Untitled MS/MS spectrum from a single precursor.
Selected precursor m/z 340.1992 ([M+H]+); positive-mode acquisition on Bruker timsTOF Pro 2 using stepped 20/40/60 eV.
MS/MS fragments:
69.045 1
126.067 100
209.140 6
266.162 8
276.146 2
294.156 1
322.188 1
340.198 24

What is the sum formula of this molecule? C15H25N5O4. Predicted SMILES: CCOCC(=O)NC1CCCCN(Cc2nn(C)c(=O)n2C)C1=O.
